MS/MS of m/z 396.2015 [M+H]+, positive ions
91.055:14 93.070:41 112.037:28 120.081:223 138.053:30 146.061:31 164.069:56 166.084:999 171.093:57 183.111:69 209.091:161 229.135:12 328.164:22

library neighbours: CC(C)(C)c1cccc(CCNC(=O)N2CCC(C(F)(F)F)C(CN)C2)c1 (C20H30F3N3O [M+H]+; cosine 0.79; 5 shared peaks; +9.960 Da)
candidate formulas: C13H29N7O5S (-2.2 ppm), C19H24F3N5O (+2.3 ppm), C19H30N3O4P (-8.0 ppm); 66 CHNOPSFCl formulas within 10 ppm
formula: C19H24F3N5O
groups: tertiary amine; urea; benzene ring; piperidine; pyrazole; trifluoromethyl
smiles: O=C(NCc1ccc(Cn2cccn2)cc1)NC1CCN(CC(F)(F)F)CC1
instrument: Bruker timsTOF Pro 2
collision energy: 40 eV
ccs: 180.4
